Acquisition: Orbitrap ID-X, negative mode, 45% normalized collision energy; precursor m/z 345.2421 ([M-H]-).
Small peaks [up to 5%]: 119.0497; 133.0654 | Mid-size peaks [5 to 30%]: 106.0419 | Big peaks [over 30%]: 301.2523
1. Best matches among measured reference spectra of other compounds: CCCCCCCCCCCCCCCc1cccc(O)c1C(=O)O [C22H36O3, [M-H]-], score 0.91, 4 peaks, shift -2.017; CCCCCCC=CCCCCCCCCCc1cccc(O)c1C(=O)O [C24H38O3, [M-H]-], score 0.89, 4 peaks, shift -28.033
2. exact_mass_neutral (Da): 346.2508
3. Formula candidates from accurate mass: C15H31FN6O2 (+0.4 ppm), C20H33F3O (+3.0 ppm), C20H36F2S (-3.5 ppm), C18H30N6O (+3.7 ppm), C22H34O3 (-4.1 ppm); 7 CHNOPSFCl formulas within 5 ppm
4. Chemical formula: C22H34O3
5. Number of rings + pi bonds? 6
6. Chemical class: Benzene and substituted derivatives / Benzoic acids and derivatives
7. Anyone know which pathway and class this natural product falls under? Polyketides > Aromatic polyketides
8. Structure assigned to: Ginkgolic acid
9. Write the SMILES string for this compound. C(CCCCC=CCCCCCC)CCc1cccc(O)c1C(=O)O
